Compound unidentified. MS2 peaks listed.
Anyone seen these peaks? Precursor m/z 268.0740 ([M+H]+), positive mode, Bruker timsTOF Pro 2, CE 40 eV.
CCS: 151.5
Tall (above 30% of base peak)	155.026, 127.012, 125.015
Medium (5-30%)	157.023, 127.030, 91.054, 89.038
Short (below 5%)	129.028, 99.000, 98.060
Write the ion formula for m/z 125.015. C7H6Cl+
From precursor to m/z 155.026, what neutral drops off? C5H7NO2
What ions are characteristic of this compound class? 125.015 = chlorobenzyl; 91.054 = benzyl/tropylium
Determine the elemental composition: C13H14ClNO3
Ring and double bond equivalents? 7
Molecular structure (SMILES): COc1cccc(Cl)c1CN1C(=O)CC(C)C1=O
